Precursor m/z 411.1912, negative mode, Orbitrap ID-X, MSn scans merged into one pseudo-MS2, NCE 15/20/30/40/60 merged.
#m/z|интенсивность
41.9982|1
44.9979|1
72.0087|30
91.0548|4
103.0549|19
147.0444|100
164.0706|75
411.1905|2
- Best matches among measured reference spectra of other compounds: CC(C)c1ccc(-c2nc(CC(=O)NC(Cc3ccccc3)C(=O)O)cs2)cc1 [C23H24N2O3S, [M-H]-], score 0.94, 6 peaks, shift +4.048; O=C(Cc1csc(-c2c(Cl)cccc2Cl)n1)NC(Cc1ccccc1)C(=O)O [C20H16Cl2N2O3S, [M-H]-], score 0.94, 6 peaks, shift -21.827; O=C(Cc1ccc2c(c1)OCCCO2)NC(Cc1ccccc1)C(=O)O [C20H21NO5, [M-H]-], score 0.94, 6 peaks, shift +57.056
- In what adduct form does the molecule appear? [M-H]-
- Neutral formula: C23H28N2O5
- Determine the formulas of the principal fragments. 164.0706 C9H10NO2-, 147.0444 C9H7O2-, 103.0549 C8H7-, 91.0548 C7H7-, 72.0087 C2H2NO2-
- Functional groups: carboxylic acid, methoxy, urea, benzene ring
- Best-matching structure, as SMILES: COc1ccc(C2(CNC(=O)NC(Cc3ccccc3)C(=O)O)CCOCC2)cc1
